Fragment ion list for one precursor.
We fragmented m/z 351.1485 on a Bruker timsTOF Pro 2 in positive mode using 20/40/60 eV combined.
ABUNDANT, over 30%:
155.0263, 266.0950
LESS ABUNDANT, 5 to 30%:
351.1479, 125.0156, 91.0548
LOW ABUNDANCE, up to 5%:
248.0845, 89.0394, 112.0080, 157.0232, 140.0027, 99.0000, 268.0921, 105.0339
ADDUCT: [M+H]+
NEUTRAL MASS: 350.1397
DIAGNOSTIC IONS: 125.0156 = chlorobenzyl; 91.0548 = benzyl/tropylium
FORMULA: C18H23ClN2O3
RDBE: 8
SMILES: COc1ccc(Cl)c(CN2C(C(=O)NC3CC3)CC3OCCC32)c1
